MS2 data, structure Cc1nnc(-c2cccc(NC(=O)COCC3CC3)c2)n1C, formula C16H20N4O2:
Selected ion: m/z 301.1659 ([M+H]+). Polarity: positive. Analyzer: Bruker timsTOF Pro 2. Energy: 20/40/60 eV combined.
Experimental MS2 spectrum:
- 145.0763 Th / 5
- 160.0876 Th / 4 = C9H10N3+
- 161.0945 Th / 2
- 172.0867 Th / 2 = C10H10N3+
- 188.1051 Th / 4
- 189.1136 Th / 22 = C10H13N4+
- 199.0984 Th / 5 = C11H11N4+
- 201.1138 Th / 39 = C11H13N4+
- 217.1091 Th / 4 = C11H13N4O+
- 229.1082 Th / 4 = C12H13N4O+
- 247.1194 Th / 42 = C12H15N4O2+
- 301.1662 Th / 100 = C16H21N4O2+
